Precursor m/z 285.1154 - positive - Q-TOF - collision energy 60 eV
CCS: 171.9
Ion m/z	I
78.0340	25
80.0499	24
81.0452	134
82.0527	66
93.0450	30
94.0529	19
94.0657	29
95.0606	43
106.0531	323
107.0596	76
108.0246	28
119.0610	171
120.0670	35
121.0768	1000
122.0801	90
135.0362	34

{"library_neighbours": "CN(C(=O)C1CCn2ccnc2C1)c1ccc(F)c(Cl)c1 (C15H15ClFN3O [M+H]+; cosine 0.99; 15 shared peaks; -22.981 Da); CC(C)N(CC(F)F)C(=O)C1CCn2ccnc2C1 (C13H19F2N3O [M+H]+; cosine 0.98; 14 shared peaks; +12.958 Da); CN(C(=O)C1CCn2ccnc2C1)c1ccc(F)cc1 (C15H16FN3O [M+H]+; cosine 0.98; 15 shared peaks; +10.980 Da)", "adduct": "[M+H]+", "neutral_mass": "284.1073", "formula": "C15H13FN4O", "precursor_ion": "C15H14FN4O+", "fragments": "135.0362 C7H4FN2+, 106.0531 C6H6N2+, 95.0606 C5H7N2+, 82.0527 C4H6N2+, 81.0452 C4H5N2+", "smiles": "c1(NC(=O)C2CCn3ccnc3C2)ccc(F)c(C#N)c1", "name": "N-(3-cyano-4-fluorophenyl)-5H,6H,7H,8H-imidazo[1,2-a]pyridine-7-carboxamide"}
